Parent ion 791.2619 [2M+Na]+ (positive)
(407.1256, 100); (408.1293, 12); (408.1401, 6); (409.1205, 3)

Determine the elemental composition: C20H21ClN4O2
Which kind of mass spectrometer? Bruker timsTOF Pro 2
Collision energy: 20/40/60 eV combined
CCS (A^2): 286.6
